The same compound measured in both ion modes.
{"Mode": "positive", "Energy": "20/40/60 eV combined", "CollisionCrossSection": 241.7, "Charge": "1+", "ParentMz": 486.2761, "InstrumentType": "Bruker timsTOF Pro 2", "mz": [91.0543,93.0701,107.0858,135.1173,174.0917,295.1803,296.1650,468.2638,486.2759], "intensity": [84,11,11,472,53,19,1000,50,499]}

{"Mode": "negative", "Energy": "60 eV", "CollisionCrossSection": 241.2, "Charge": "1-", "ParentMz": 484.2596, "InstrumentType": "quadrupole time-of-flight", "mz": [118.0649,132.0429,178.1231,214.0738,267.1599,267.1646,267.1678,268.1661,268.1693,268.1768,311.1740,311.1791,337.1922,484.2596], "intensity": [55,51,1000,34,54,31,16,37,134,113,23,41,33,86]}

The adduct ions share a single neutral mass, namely 485.2688 from 486.2761 as [M+H]+, 485.2669 from 484.2596 as [M-H]-.
Formula	C30H35N3O3
Fragments	from the [M+H]+ precursor, 468.2638 C30H34N3O2+, 296.1650 C19H22NO2+, 174.0917 C11H12NO+, 135.1173 C10H15+, 91.0543 C7H7+
Smiles	O=C(NC1CCN(Cc2ccccc2)C1=O)c1ccc(CNC(=O)C23CC4CC(CC(C4)C2)C3)cc1
